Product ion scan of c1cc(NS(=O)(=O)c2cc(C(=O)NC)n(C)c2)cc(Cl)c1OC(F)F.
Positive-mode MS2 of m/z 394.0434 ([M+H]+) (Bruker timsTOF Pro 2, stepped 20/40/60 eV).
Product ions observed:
107.037 0.67 | 108.044 0.35 "C6H6NO+" | 142.006 0.28 "C6H5ClNO+" | 153.067 0.27 | 172.007 0.47 | 247.051 0.25 | 313.004 0.97 "C12H10ClN2O4S+" | 354.032 1.00 "C14H13ClN3O4S+" | 374.037 0.62 "C14H14ClFN3O4S+"
